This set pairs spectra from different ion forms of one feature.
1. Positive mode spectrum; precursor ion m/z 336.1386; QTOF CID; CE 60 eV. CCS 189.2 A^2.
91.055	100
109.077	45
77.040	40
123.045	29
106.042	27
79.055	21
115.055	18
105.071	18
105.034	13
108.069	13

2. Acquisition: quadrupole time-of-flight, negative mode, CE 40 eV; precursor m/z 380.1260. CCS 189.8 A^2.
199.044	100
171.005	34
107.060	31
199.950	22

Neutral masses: 335.1313 from 336.1386 as [M+H]+, 335.1278 from 380.1260 as [M+HCOO]-.
FORMULA	C16H21N3O3S
FRAGMENTS	from the [M+H]+ precursor, 115.055 C9H7+, 109.077 C6H9N2+, 91.055 C7H7+, 79.055 C6H7+, 77.040 C6H5+
SMILES	CCOc1ccc(S(=O)(=O)N2Cc3c[nH]nc3C(C)C2)cc1C
